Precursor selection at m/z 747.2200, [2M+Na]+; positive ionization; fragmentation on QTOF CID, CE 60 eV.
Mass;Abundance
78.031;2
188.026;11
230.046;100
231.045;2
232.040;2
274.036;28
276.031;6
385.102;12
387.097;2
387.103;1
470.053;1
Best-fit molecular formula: C17H19ClN4O3. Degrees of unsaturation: 10. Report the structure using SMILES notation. C(=O)(O)C1CCCCN1C(=O)c1nc(CC)n(-c2ccccc2Cl)n1. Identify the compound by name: (2R)-1-[1-(2-chlorophenyl)-5-ethyl-1H-1,2,4-triazole-3-carbonyl]piperidine-2-carboxylic acid.
